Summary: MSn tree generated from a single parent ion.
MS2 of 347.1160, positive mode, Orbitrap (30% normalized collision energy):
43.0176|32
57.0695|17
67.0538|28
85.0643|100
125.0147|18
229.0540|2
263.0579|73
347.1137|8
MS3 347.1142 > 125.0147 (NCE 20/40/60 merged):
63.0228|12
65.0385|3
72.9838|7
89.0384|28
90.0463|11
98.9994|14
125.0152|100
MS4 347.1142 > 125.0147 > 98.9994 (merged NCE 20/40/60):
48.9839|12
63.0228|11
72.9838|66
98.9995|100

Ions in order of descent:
C18H20ClN2O3+ -(C11H14N2O3)-> C7H6Cl+ -(C2H2)-> C5H4Cl+
adduct	[M+H]+
formula	C18H19ClN2O3
smiles	O=C(NCc1ccc(Cl)cc1)c1ccc(OCC2CCCO2)nc1
